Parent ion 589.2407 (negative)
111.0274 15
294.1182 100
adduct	[2M-H]-
formula	C15H21NO3S
precursor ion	C30H41N2O6S2-
smiles	CCc1ccsc1C(=O)N1CCCC(CCC(=O)O)C1
name	3-[1-(3-ethylthiophene-2-carbonyl)piperidin-3-yl]propanoic acid
instrument	Bruker timsTOF Pro 2
collision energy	20/40/60 eV combined
ccs	238.7
